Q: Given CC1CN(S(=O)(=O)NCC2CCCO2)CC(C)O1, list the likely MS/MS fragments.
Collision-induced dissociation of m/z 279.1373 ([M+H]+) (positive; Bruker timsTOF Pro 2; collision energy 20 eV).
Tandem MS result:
over 30%: 279.138 [C11H23N2O4S+], 116.107 [C6H14NO+]
5 to 30%: 195.080 [C6H15N2O3S+], 178.054 [C6H12NO3S+], 164.038 [C5H10NO3S+], 114.092 [C6H12NO+], 112.076 [C6H10NO+], 98.097 [C6H12N+], 85.065 [C5H9O+], 84.081 [C5H10N+]
